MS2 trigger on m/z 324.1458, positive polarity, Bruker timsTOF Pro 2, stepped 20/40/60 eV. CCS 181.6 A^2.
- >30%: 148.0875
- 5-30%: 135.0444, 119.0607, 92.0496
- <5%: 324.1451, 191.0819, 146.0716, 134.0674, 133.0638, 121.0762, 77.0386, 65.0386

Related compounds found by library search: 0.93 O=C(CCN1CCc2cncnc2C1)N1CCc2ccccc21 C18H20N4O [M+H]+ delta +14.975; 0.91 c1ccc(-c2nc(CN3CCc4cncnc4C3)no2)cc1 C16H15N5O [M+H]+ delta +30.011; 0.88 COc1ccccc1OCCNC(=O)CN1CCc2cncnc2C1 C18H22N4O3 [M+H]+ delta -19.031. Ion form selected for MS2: [M+H]+. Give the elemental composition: C17H17N5O2. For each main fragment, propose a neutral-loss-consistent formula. 148.0875 C8H10N3+, 119.0607 C7H7N2+, 92.0496 C6H6N+. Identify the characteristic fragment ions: 77.0386 = phenyl. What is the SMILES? COc1ccc(-c2nc(CN3CCc4cncnc4C3)no2)cc1.
